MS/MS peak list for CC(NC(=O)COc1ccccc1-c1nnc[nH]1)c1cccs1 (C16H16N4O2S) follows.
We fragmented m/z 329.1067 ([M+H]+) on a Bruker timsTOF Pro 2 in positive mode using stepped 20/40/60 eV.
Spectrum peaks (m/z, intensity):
77.0386 / 8 "C6H5+" | 111.0266 / 85 "C6H7S+" | 120.0447 / 23 "C7H6NO+" | 147.0557 / 14 | 162.0669 / 68 "C8H8N3O+" | 174.0665 / 5 "C9H8N3O+" | 219.0881 / 28 "C10H11N4O2+" | 329.1070 / 100 "C16H17N4O2S+".
